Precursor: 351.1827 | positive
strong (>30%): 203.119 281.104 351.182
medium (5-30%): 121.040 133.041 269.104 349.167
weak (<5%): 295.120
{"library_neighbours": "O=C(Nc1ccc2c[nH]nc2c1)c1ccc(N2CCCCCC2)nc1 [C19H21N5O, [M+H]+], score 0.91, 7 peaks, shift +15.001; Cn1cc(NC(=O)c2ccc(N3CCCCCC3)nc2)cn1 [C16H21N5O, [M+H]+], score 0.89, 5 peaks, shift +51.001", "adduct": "[M+H]+", "formula": "C20H22N4O2", "groups": "amide, lactam, benzene ring, pyridine", "smiles": "O=C(Nc1ccc2c(c1)C(=O)NC2)c1ccc(N2CCCCCC2)nc1", "instrument": "Bruker timsTOF Pro 2", "collision_energy": "40 eV", "ccs": "187.9"}
